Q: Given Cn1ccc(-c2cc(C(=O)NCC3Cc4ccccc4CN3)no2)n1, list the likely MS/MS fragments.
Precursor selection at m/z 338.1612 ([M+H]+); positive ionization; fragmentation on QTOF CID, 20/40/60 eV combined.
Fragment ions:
109.0404	26 <C5H5N2O+>
115.0551	10 <C9H7+>
117.0701	27 <C9H9+>
128.0625	13 <C10H8+>
129.0707	28 <C10H9+>
146.0972	21 <C10H12N+>
321.1346	68 <C18H17N4O2+>
338.1619	100 <C18H20N5O2+>
Collision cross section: 187.3
